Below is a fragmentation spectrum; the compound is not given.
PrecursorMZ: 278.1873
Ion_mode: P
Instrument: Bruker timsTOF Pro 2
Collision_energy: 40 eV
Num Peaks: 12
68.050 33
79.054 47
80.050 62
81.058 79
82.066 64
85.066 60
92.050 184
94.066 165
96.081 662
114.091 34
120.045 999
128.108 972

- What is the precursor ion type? [M+H]+
- Provide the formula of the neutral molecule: C15H23N3O2
- Propose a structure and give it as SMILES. COC1CC(CN(C)C(=O)Cc2cccnc2)N(C)C1
- Identity: N-{[(2S,4S)-4-methoxy-1-methylpyrrolidin-2-yl]methyl}-N-methyl-2-(pyridin-3-yl)acetamide
